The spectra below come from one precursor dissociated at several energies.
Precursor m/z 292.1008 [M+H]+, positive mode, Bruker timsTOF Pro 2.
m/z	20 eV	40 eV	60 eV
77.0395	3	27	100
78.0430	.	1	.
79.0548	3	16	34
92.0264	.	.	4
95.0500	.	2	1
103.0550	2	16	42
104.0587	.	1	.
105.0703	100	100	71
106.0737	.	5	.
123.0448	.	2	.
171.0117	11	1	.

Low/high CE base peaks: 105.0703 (C8H9+) / 77.0395 (C6H5+).
Write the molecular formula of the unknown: C15H17NO3S. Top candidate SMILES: COc1ccccc1S(=O)(=O)NCCc1ccccc1. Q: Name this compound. 2-methoxy-N-(2-phenylethyl)benzene-1-sulfonamide.
